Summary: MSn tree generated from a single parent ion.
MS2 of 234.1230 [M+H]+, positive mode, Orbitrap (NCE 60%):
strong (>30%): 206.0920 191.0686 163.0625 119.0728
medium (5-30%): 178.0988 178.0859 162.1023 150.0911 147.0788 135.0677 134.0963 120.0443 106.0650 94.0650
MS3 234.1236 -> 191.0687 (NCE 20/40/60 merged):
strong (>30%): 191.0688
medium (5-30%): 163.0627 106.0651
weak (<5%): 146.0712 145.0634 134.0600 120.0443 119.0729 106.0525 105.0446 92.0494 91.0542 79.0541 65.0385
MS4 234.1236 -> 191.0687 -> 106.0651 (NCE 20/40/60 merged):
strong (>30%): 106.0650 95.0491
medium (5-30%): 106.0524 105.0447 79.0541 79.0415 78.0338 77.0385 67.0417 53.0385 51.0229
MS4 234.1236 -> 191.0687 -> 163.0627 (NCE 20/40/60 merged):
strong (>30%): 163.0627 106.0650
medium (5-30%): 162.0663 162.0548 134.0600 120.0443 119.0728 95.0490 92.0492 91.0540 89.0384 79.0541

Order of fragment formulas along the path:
C12H16N3O2+ -(C3H7)-> C9H9N3O2+ -(N2)-> C9H9NO2+
- Formula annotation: C12H15N3O2
- Annotation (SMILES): CCc1cc(C(=O)O)c2c(C)nn(CC)c2n1
